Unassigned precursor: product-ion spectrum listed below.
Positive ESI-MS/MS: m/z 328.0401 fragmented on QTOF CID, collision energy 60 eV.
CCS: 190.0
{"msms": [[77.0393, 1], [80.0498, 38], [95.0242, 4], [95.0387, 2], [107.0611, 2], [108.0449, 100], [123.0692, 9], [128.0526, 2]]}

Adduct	[M+H]+
Formula	C14H14ClNO4S
Smiles	c1(OC)ccc(Cl)cc1S(=O)(=O)Nc1ccccc1OC
